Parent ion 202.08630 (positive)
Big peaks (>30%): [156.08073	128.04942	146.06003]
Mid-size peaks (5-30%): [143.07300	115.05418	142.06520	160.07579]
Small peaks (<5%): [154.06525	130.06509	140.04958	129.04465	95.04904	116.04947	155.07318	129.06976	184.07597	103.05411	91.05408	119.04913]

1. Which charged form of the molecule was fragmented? [M+H]+
2. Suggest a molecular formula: C12H11NO2
3. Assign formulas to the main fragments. 156.08073 C11H10N+, 154.06525 C11H8N+, 143.07300 C10H9N+, 142.06520 C10H8N+, 128.04942 C9H6N+
4. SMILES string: O=C(O)CCc1ccc2ccccc2n1
5. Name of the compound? 2-quinolinepropanoic acid
6. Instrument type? Orbitrap ID-X
7. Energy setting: 60% (normalized)
